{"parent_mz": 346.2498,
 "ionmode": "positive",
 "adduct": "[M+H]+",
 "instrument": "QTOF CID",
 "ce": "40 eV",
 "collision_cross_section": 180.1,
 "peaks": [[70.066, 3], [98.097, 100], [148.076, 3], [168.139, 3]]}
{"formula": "C20H31N3O2", "name": "N-(3-{[methyl({1-[(oxolan-3-yl)methyl]piperidin-4-yl})amino]methyl}phenyl)acetamide", "smiles": "CC(=O)Nc1cccc(CN(C)C2CCN(CC3CCOC3)CC2)c1"}
